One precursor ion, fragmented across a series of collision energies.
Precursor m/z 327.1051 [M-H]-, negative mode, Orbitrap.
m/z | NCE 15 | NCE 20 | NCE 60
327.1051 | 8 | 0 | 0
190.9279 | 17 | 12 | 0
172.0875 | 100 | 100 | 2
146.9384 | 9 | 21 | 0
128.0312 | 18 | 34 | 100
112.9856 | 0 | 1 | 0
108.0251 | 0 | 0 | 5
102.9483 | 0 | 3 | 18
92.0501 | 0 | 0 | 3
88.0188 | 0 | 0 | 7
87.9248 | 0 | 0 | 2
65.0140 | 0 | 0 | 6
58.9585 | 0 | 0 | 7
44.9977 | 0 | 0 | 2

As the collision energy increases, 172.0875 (C10H10N3-) gives way to 128.0312 (C6H4F2N-) as the dominant ion.
Q: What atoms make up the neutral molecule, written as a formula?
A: C17H14F2N4O
Q: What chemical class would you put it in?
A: Azoles / Pyrazoles
Q: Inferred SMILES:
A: c1(F)cc(NC(=O)Nc2cc(C)nn2-c2ccccc2)ccc1F
